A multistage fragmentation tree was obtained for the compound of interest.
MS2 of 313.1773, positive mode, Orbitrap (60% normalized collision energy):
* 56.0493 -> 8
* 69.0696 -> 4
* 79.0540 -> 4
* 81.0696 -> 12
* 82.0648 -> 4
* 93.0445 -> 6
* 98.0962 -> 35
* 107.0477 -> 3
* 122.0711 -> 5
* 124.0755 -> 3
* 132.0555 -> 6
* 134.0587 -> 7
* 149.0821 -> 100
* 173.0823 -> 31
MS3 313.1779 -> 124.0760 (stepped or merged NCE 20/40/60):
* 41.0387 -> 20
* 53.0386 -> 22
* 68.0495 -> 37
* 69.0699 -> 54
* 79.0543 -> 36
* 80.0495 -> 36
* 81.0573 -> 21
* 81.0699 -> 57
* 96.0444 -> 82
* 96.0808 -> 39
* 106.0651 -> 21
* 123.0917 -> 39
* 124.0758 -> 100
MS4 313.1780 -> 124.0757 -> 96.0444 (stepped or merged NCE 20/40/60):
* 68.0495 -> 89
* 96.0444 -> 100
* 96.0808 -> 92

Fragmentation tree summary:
C16H21N6O+ -(C9H11N5)-> C7H10NO+ -(C2H4)-> C5H6NO+
- Ionization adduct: [M+H]+
- Give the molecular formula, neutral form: C16H20N6O
- Compound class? N-acylpiperidines
- Can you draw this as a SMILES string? N#CCC(=O)N1CCC(C)C(N(C)c2ncnc3[nH]ccc23)C1
- Known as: Tofacitinib
